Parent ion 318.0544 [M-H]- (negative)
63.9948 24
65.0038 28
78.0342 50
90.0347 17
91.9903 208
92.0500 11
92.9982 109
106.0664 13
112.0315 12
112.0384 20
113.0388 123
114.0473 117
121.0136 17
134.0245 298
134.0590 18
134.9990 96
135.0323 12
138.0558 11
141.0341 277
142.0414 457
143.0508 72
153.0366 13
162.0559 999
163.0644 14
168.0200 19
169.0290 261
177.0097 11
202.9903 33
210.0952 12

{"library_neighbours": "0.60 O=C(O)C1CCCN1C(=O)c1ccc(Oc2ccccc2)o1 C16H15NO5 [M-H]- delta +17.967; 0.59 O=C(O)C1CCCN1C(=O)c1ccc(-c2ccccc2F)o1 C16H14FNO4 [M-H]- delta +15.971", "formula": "C16H14ClNO4", "fragments": "162.0559 C9H8NO2-; 141.0341 C10H5O-; 134.0245 C7H4NO2-", "smiles": "C1CCN(C(=O)c2ccc(-c3ccccc3Cl)o2)C1C(=O)O", "instrument": "Bruker timsTOF Pro 2", "collision_energy": "60 eV", "ccs": "172.8"}
